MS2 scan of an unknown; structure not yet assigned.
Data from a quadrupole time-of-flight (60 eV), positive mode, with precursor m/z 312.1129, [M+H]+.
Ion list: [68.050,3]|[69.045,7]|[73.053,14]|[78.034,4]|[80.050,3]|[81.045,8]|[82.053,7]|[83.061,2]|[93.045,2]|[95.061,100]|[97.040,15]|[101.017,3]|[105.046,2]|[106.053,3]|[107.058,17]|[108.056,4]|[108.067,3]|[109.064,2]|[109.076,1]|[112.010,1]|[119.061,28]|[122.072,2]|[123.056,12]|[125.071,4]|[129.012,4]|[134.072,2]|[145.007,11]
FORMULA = C12H17N5O3S
GROUPS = methoxy, sulfonamide, pyrrolidine, imidazole, pyrazole
NAME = 5-{[(4R)-2-(1H-imidazol-2-yl)-4-methoxypyrrolidin-1-yl]sulfonyl}-1-methyl-1H-pyrazole
SMILES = c1(C2CC(OC)CN2S(=O)(=O)c2ccnn2C)ncc[nH]1
